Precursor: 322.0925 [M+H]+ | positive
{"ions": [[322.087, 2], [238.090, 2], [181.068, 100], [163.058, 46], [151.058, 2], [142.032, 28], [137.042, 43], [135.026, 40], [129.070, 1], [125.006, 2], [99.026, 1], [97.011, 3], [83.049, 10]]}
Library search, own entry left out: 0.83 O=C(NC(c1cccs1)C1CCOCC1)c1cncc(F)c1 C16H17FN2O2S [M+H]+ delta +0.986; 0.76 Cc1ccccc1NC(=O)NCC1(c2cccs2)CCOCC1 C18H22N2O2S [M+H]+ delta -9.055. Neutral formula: C16H19NO2S2. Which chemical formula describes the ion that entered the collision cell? C16H20NO2S2+. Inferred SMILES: N(C(=O)c1cc(C)cs1)C(c1cccs1)C1CCOCC1. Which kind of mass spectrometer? Orbitrap ID-X. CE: NCE 15.
